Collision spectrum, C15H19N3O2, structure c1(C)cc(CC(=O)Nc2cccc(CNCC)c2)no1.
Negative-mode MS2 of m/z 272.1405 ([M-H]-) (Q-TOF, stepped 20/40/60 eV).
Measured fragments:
strong (>30%): 96.046 [C5H6NO-] 272.141 [C15H18N3O2-]
medium (5-30%): 78.035 [C5H4N-] 82.030 [C4H4NO-] 94.030 [C5H4NO-] 230.129 [C13H16N3O-]
weak (<5%): 122.024 [C6H4NO2-] 149.108 [C9H13N2-]
